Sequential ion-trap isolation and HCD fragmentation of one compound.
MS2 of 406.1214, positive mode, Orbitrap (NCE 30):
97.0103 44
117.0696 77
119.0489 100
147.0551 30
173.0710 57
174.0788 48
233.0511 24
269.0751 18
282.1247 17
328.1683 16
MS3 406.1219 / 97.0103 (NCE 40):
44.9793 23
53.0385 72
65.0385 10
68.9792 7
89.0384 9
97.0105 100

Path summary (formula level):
C22H20N3O3S+, minus C17H15N3O3 gives C5H5S+
Adduct	[M+H]+
Formula	C22H19N3O3S
Smiles	Cc1ccccc1-c1nnc(COc2ccc(NC(=O)Cc3cccs3)cc2)o1
Name	N-(4-{[5-(2-METHYLPHENYL)-1,3,4-OXADIAZOL-2-YL]METHOXY}PHENYL)-2-(THIOPHEN-2-YL)ACETAMIDE
